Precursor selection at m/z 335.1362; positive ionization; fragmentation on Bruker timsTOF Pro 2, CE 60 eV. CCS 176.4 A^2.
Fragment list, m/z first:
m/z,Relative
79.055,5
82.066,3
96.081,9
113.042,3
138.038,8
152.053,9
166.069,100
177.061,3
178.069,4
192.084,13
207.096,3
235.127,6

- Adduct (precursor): [M+H]+
- Monoisotopic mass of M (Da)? 334.1286
- What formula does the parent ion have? C16H23N4S2+
- What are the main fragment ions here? 192.084 C11H14NS+; 166.069 C9H12NS+; 152.053 C8H10NS+; 138.038 C7H8NS+; 96.081 C6H10N+
- Composition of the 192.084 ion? C11H14NS+
- Fragment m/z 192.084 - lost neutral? C5H9N3S
- Elemental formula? C16H22N4S2
- What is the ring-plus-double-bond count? 8
- Functional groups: tertiary amine, piperidine, thiazole
- Please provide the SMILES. C1CCCc2nc(C3CCCN(Cc4nnc(C)s4)C3)sc21
